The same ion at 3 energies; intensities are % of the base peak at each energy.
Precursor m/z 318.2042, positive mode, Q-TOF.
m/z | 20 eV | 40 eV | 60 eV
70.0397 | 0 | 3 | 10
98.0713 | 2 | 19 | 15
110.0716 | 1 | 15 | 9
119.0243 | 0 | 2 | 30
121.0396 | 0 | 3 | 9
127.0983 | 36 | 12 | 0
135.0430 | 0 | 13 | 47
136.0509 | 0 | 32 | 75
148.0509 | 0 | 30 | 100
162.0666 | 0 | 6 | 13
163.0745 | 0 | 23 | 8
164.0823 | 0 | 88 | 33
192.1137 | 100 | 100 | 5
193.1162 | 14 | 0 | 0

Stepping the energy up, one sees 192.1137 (C10H14N3O+) lose its lead to 148.0509 (C7H6N3O+).
Q: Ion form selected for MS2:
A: [M+H]+
Q: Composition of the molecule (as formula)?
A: C15H23N7O
Q: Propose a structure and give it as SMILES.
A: CCn1cnnc1CNC(=O)Nc1ccc(N(CC)CC)nc1
Q: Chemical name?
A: 1-[6-(diethylamino)pyridin-3-yl]-3-[(4-ethyl-4H-1,2,4-triazol-3-yl)methyl]urea
